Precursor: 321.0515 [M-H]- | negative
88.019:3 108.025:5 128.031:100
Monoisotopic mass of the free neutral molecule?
322.0588
Formula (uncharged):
C15H12F2N2O2S
Precursor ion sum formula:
C15H11F2N2O2S-
Chemical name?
N-(1,3-benzodioxol-5-ylmethyl)-N'-(3,5-difluorophenyl)thiourea
Structure, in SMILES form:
Fc1cc(F)cc(NC(=S)NCc2ccc3c(c2)OCO3)c1
MS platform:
Orbitrap ID-X
CE:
NCE 60%
